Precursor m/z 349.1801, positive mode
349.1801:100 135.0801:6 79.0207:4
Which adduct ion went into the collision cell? [M+H]+. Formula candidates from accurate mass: C15H26ClFN4O2 (0.0 ppm), C23H24O3 (+0.8 ppm), C11H27F2N4O4P (-2.8 ppm), C13H25FN6O2S (-4.5 ppm), C18H33ClS2 (+4.6 ppm); 24 CHNOPSFCl formulas within 5 ppm. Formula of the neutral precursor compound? C23H24O3. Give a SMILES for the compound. Cc1cc(C=C2CCC(=Cc3cc(C)c(O)c(C)c3)C2=O)cc(C)c1O. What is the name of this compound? Pentagamavunon-1. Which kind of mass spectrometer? Orbitrap ID-X. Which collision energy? 20% (normalized).
